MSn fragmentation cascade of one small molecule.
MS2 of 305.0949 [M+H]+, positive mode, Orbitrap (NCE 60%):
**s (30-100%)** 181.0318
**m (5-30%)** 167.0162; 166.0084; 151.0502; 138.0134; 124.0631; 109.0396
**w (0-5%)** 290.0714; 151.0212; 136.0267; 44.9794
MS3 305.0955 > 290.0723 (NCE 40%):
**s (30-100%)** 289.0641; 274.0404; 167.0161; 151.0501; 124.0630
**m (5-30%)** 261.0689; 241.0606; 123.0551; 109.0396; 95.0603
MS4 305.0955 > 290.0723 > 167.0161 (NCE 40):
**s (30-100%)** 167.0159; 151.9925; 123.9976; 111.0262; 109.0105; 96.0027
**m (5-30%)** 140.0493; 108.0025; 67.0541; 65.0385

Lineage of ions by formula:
C15H17N2O3S+ -(CH3)-> C14H14N2O3S+ -(C6H7N2O)-> C8H7O2S+
- Determine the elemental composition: C15H16N2O3S
- Top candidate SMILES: COc1ccc(NC(=O)c2ccc(SC)cc2OC)cn1
- Any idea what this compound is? 2-methoxy-N-(6-methoxy-3-pyridinyl)-4-(methylsulfanyl)benzamide
